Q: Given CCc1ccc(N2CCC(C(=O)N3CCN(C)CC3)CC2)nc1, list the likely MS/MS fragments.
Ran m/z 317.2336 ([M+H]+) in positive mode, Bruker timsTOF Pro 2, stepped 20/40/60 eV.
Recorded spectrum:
317.234 100
135.092 72
217.134 62
189.139 29
161.108 19
106.066 10
187.125 9
199.124 8
